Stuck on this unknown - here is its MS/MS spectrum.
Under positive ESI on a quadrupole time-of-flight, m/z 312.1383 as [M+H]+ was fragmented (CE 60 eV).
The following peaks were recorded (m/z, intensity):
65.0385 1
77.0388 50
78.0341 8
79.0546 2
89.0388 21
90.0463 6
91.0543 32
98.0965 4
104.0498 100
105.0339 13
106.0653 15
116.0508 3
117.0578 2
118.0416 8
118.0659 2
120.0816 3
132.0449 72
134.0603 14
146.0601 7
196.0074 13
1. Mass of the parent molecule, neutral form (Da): 311.1304
2. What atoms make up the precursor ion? C14H22N3O3S+
3. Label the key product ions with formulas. 132.0449 C8H6NO+; 104.0498 C7H6N+; 77.0388 C6H5+
4. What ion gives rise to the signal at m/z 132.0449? C8H6NO+
5. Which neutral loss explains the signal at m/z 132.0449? C6H16N2O2S
6. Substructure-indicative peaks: 105.0339 = benzoyl, 91.0543 = benzyl/tropylium, 77.0388 = phenyl
7. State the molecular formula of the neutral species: C14H21N3O3S
8. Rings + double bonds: 6
9. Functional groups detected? amide; sulfonamide; benzene ring; piperidine
10. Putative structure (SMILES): CC1CCCCN1C(=O)c1ccc(CNS(N)(=O)=O)cc1
11. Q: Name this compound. N-{[4-(2-methylpiperidine-1-carbonyl)phenyl]methyl}aminosulfonamide
